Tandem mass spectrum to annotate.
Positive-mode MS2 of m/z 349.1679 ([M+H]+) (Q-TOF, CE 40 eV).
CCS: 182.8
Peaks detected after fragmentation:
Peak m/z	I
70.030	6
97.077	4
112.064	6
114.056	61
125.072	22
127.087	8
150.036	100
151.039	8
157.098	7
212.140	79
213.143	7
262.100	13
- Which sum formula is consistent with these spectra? C17H21FN4O3
- Annotated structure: O=C(N1CCOCC1)N1CCN(Cc2nc3ccc(F)cc3o2)CC1
- What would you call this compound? 6-fluoro-2-{[4-(morpholine-4-carbonyl)piperazin-1-yl]methyl}-1,3-benzoxazole
